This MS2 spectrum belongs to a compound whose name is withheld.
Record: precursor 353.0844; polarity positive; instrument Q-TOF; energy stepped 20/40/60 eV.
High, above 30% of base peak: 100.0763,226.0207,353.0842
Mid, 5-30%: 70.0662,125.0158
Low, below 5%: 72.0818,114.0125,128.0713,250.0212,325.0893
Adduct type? [M+H]+
State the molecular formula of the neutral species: C15H17ClN4O2S
Compound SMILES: CN1CCOC(C(=O)Nc2nnc(Cc3ccc(Cl)cc3)s2)C1
